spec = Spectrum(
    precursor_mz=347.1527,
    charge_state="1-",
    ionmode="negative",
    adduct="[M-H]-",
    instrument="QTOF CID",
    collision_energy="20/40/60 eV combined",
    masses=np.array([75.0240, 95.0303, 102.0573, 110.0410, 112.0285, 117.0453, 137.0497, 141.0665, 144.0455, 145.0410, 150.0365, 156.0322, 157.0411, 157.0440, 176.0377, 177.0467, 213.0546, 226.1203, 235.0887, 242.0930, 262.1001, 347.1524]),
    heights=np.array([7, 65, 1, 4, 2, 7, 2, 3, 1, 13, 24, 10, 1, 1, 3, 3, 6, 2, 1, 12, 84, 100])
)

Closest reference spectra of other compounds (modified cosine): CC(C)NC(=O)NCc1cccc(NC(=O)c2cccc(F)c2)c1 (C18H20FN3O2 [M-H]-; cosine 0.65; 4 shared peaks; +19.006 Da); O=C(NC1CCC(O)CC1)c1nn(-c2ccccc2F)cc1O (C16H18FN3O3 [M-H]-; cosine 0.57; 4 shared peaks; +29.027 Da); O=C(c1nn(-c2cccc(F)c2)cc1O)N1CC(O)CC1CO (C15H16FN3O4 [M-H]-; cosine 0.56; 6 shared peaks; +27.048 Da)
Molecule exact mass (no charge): 348.1598
Which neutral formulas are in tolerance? C17H21FN4O3 (+0.6 ppm), C11H22FN8O2P (+3.6 ppm), C15H26FN2O4P (-4.2 ppm); 58 CHNOPSFCl formulas within 10 ppm
Which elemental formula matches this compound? C17H21FN4O3
Main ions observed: 262.1001 C13H13FN3O2-, 242.0930 C13H12N3O2-, 156.0322 C9H4N2O-, 95.0303 C6H4F-, 75.0240 C6H3-
How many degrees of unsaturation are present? 9
Which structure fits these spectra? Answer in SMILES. CCN(CC(=O)NC(C)C)C(=O)c1nn(-c2ccccc2F)cc1O
